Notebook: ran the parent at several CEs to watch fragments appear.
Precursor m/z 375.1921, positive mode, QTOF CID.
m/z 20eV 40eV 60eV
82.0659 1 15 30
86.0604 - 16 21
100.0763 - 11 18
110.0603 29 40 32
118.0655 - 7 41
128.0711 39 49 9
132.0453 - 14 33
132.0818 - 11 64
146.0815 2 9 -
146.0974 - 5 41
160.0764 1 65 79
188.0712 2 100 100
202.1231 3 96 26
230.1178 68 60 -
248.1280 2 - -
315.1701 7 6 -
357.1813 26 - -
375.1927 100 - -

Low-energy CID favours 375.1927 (C20H27N2O5+), whereas high-energy CID favours 188.0712 (C11H10NO2+).
Precursor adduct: [M+H]+. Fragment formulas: 357.1813 C20H25N2O4+, 230.1178 C14H16NO2+, 202.1231 C13H16NO+, 188.0712 C11H10NO2+, 160.0764 C10H10NO+, 146.0974 C10H12N+, 132.0818 C9H10N+, 132.0453 C8H6NO+. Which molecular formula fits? C20H26N2O5. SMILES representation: CC(C)c1ccc(N2CCC(C(=O)N3CCOC(CC(=O)O)C3)C2=O)cc1.
